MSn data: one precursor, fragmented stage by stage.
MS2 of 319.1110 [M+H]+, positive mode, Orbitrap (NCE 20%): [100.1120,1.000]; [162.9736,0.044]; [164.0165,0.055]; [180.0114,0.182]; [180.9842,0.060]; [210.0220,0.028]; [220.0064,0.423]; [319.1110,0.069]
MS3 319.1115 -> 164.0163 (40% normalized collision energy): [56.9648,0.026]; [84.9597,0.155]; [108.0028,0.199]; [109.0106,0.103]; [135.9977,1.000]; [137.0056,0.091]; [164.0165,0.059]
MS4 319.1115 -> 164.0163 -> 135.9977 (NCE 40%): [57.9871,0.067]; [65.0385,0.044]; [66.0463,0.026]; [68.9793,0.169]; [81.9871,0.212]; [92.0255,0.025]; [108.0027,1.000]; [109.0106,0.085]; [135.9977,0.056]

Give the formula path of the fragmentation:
C16H19N2O3S+ -(C8H13NO2)-> C8H6NOS+ -(CH2N)-> C7H4OS+
- Predicted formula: C16H18N2O3S
- Connectivity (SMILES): CC1CCCCN1C(=O)Cn1c(=O)sc2ccccc2c1=O
